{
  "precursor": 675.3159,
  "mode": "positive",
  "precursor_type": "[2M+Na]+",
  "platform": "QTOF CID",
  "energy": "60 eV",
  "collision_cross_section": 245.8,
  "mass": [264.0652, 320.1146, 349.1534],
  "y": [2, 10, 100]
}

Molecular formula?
C19H22N2O3
Proposed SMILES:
CCOc1ccccc1Oc1ccccc1C(=O)N1CCNCC1
